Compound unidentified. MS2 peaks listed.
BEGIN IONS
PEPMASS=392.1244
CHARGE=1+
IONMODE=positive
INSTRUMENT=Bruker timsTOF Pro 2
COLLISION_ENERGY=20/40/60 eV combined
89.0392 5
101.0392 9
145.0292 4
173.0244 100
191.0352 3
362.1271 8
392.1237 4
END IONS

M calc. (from [M+H]+): 392.1244 - 1.0073 = 391.1171 Da
Of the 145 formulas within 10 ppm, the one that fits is C21H17N3O5 (+0.8 ppm, RDBE 15).
Assign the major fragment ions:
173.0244 C10H5O3+, loss of C11H13N3O2
145.0292 C9H5O2+, loss of C12H13N3O3
101.0392 C8H5+, loss of C13H13N3O5
89.0392 C7H5+, loss of C14H13N3O5
Which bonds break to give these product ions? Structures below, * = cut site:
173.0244 *C(=O)c1cc2ccccc2oc1=O
145.0292 *c1cc2ccccc2oc1=O
It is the C21H17N3O5 compound drawn as c12ccccc1oc(=O)c(C(=O)Nc1nonc1-c1ccc(OCCC)cc1)c2.
